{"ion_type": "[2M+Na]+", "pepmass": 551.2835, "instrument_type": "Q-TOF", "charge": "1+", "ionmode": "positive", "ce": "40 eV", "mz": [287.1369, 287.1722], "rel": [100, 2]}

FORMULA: C14H20N2O3
